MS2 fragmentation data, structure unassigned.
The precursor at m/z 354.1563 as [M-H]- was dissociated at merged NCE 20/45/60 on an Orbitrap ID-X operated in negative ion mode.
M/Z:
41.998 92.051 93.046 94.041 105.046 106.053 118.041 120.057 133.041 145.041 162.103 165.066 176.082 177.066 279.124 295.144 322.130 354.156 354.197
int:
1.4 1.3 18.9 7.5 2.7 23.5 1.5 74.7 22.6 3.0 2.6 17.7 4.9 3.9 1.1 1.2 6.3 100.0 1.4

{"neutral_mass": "355.1644", "precursor_ion": "C18H20N5O3-", "fragments": "322.130 C17H16N5O2-; 176.082 C9H10N3O-; 165.066 C8H9N2O2-; 133.041 C7H5N2O-; 120.057 C6H6N3-; 106.053 C6H6N2-; 94.041 C4H4N3-; 93.046 C5H5N2-", "neutral_losses": "CH4O (methanol) to 322.130", "formula": "C18H21N5O3", "rdbe": "11", "groups": "amide; methoxy; aniline nitrogen; carbamate; benzene ring; piperidine", "smiles": "COC(=O)Nc1ccc(NC(=O)C2CCCN(c3cnccn3)C2)cc1"}
